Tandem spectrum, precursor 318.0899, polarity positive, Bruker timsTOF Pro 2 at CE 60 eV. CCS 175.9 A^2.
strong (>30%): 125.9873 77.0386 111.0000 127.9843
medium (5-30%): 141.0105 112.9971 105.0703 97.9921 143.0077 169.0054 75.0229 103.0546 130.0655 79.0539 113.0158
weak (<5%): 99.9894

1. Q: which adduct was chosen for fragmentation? [M+H]+
2. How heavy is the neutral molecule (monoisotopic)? 317.0819
3. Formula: C17H16ClNO3
4. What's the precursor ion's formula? C17H17ClNO3+
5. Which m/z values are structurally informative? 77.0386 = phenyl
6. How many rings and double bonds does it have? 10
7. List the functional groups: amide; methoxy; benzene ring; aryl chloride
8. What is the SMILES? COc1cc(Cl)cc(C(=O)NCC2Cc3ccccc3O2)c1
